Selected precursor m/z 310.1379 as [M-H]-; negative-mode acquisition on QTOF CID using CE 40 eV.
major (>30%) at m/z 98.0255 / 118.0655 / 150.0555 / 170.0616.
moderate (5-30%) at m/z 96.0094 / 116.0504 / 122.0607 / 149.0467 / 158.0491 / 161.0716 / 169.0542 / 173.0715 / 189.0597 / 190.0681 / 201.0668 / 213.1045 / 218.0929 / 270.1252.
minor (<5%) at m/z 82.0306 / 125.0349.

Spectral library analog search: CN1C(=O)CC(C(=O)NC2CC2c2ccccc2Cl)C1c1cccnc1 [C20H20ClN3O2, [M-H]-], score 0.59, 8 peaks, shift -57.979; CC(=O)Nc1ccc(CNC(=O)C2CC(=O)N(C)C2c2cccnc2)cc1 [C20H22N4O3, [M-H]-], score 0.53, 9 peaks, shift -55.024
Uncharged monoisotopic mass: 311.1445
Possible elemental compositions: C15H19F2N3O2 (+2.1 ppm), C8H16F3N9O (+7.0 ppm), C17H26ClNS (-7.3 ppm); 27 CHNOPSFCl formulas within 10 ppm
Which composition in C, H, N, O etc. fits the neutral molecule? C15H19F2N3O2
What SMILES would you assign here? CN1C(=O)CC(C(=O)NCCC(C)(F)F)C1c1cccnc1
